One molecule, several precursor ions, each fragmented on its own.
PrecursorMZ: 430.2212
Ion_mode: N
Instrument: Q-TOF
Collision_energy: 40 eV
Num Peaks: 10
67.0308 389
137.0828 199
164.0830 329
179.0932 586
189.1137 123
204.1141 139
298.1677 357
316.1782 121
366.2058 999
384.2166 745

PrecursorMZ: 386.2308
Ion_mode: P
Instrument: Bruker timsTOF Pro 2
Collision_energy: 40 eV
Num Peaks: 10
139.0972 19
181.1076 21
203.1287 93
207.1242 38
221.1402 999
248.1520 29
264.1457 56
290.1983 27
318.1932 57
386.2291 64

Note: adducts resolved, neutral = 385.2230 from 430.2212 as [M+HCOO]-, 385.2235 from 386.2308 as [M+H]+.
Q: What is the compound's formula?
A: C19H27N7O2
Q: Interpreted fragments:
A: from the [M+H]+ precursor, 318.1932 C16H24N5O2+; 264.1457 C12H18N5O2+; 221.1402 C11H17N4O+; 207.1242 C10H15N4O+; 203.1287 C11H15N4+
Q: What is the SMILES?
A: CN(C)c1cc(N2CC(O)CC2CNC(=O)C2CC(n3ccnc3)C2)ncn1
